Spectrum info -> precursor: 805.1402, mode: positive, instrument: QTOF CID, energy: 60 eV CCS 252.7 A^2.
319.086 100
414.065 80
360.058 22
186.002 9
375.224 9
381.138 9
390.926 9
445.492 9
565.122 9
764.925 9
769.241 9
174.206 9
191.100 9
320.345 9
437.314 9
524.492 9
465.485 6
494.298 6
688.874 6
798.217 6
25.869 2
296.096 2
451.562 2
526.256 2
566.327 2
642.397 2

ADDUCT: [2M+Na]+
FORMULA: C18H18ClN3O3S
